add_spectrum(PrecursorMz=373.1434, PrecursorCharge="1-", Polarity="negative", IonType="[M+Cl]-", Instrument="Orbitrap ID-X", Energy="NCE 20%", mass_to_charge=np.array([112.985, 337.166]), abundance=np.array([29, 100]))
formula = C19H22N4O2
smiles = CCNC(=O)c1ccc(NC(=O)N2CCCC2c2cccnc2)cc1
